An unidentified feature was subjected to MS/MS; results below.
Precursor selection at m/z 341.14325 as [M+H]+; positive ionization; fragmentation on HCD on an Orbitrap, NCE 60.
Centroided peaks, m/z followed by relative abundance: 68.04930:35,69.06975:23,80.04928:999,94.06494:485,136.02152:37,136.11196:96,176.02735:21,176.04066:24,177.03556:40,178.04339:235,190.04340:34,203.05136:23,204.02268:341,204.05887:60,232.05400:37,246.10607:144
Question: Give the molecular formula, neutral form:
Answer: C18H20N4OS
Question: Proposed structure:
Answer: CC(C)CC(C(=O)Nc1nc(-c2cccnc2)cs1)n1cccc1
